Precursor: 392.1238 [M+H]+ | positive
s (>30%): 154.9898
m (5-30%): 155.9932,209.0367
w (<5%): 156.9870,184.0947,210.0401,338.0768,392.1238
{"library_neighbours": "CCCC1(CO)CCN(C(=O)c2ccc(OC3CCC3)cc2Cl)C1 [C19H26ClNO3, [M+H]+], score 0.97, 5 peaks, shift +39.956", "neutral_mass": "391.1162", "candidate_formulas": "C11H15F2N9O5 (+0.3 ppm), C18H21ClF3NO3 (+0.8 ppm), C17H21F3NO4P (+1.3 ppm), C22H18FN3OS (+2.7 ppm), C25H17N3S (+5.6 ppm); 139 CHNOPSFCl formulas within 10 ppm", "formula": "C18H21ClF3NO3", "smiles": "O=C(c1ccc(OC2CCC2)cc1Cl)N1CCCC(O)(C(F)(F)F)CC1", "instrument": "Bruker timsTOF Pro 2", "collision_energy": "40 eV", "ccs": "188.8"}
